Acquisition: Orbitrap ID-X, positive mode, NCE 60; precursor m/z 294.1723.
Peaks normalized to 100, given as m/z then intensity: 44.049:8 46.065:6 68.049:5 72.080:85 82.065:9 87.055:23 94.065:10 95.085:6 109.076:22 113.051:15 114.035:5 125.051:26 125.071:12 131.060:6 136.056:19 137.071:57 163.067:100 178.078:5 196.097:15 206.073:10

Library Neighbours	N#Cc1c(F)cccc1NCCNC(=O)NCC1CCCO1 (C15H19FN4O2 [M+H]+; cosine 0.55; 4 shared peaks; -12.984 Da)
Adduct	[M+H-H2O]+
Formula	C17H21N5O
Fragments	114.035 C8H4N+, 46.065 C2H8N+, 44.049 C2H6N+
Smiles	OC1CC(Cn2cccn2)CC1NCc1cccc2cn[nH]c12
